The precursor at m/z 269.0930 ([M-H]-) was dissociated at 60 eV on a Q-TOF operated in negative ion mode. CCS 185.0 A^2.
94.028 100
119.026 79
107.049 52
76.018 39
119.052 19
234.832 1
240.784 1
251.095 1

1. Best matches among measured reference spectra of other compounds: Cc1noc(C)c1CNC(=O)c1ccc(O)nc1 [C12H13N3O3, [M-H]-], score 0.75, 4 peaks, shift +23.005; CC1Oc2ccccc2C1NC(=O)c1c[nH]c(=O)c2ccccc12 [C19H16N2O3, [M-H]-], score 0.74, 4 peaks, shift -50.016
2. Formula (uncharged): C15H14N2O3
3. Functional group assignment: amide, benzene ring, pyridine
4. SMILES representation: O=C(NC1COc2ccccc2C1)c1ccc(O)nc1
